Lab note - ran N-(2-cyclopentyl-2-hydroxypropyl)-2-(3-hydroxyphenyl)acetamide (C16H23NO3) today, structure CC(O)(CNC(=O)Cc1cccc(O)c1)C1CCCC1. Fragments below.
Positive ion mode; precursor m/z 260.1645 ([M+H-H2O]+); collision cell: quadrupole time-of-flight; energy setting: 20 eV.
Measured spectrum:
# m/z (Th),rel. int.,Annotation
152.071,1.00,C8H10NO2+
260.165,0.67,C16H22NO2+
109.101,0.58,C8H13+
107.049,0.39,C7H7O+
164.071,0.36,C9H10NO2+
126.128,0.21,C8H16N+
136.076,0.19,C8H10NO+
135.044,0.17,C8H7O2+
67.055,0.02,C5H7+
Ion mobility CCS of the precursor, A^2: 164.7
